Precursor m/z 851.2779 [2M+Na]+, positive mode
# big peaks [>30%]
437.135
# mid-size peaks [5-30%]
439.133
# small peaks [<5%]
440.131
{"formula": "C22H26N2O2S2", "instrument": "Bruker timsTOF Pro 2", "collision_energy": "20 eV", "ccs": "286.2"}
